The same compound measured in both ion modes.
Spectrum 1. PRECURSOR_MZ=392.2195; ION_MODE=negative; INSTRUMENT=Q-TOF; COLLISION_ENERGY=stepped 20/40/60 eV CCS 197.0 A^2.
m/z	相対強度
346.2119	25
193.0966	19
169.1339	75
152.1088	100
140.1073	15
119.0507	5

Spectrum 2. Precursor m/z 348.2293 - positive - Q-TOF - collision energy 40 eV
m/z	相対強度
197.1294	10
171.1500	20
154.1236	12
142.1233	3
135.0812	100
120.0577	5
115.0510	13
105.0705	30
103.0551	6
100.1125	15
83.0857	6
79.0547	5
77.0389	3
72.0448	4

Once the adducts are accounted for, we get 347.2213 from 392.2195 as [M+HCOO]-, 347.2220 from 348.2293 as [M+H]+.
{"formula": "C19H29N3O3", "fragments": "from the [M+HCOO]- precursor, 346.2119 C19H28N3O3-, 193.0966 C10H13N2O2-, 169.1339 C9H17N2O-, 152.1088 C9H14NO-, 140.1073 C8H14NO-", "smiles": "COc1ccccc1C(C)NC(=O)NCCC(=O)NC1CCCCC1", "name": "N-cyclohexyl-3-({[1-(2-methoxyphenyl)ethyl]carbamoyl}amino)propanamide"}
